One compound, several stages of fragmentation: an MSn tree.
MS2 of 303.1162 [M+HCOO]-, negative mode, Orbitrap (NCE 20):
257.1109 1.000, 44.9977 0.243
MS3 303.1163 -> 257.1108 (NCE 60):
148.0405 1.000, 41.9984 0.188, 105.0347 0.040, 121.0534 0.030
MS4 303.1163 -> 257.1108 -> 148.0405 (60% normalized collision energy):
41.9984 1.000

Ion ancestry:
C13H17F2N2O4- -(CH2O2)-> C12H15F2N2O2- -(C4H9F2N)-> C8H6NO2-
1. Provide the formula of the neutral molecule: C12H16F2N2O2
2. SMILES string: Cc1ccc(NC(=O)C(C)N)cc1OCC(F)F
